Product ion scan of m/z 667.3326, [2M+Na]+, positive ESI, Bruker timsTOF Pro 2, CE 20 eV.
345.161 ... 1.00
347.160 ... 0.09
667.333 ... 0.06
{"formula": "C17H26N2O2S", "fragments": "345.161 C17H26N2NaO2S+"}
